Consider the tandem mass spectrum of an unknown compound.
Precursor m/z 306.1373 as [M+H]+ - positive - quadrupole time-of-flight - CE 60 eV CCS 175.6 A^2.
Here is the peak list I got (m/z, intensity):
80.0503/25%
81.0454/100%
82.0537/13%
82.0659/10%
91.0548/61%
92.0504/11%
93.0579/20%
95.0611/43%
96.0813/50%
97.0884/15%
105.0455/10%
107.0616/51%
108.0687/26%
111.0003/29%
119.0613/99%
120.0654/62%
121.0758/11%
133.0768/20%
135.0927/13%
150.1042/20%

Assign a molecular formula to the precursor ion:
C16H21ClN3O+
Ion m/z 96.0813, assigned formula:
C6H10N+
Identify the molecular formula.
C16H20ClN3O
Note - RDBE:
8
Best-matching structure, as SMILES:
Clc1cccc(OCCN2CCCC(c3ccn[nH]3)C2)c1
